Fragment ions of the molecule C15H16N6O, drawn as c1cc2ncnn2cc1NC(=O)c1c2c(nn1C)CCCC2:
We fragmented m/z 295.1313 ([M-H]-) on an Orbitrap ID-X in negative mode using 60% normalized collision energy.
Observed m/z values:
41.998 = 0.39
65.014 = 0.17
66.034 = 0.61
77.014 = 0.19
82.066 = 0.17
91.030 = 0.23
92.025 = 0.15
106.066 = 0.16
116.025 = 0.21
133.051 = 0.36
135.092 = 0.16
159.031 = 1.00
